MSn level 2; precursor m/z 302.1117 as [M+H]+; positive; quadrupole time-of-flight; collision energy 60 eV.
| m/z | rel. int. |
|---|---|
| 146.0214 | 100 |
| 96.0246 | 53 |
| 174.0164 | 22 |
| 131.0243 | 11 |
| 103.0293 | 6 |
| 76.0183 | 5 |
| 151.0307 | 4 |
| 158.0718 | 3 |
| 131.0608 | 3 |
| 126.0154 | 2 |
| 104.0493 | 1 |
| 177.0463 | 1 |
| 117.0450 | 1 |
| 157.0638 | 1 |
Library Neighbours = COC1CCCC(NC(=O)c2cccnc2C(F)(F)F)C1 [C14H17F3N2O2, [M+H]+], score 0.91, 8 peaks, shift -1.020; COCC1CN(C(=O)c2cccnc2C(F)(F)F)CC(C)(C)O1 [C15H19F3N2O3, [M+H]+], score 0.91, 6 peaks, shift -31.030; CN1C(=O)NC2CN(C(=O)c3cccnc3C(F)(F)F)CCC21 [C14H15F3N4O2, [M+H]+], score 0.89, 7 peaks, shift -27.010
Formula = C13H14F3N3O2
Smiles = CC1C(=O)N(C)CCN1C(=O)c1cccnc1C(F)(F)F
